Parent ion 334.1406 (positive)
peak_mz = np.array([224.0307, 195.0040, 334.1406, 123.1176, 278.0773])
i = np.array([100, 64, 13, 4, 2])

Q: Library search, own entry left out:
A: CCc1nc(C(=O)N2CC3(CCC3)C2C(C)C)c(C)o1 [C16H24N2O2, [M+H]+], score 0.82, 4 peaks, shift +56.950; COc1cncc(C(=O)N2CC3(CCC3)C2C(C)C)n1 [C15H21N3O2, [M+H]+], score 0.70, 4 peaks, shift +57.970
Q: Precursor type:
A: [M+H]+
Q: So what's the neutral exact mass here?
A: 333.1323
Q: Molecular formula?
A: C14H21F2N3O2S
Q: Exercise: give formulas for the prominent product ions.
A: 195.0040 C5H5F2N2O2S+, 123.1176 C9H15+
Q: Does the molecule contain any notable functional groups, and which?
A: sulfonamide; pyrazole
Q: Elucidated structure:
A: CC(C)(C)C1=CCN(S(=O)(=O)c2cnn(CC(F)F)c2)CC1
Q: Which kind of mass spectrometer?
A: Bruker timsTOF Pro 2
Q: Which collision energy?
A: 20 eV
Q: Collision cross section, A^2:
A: 176.1
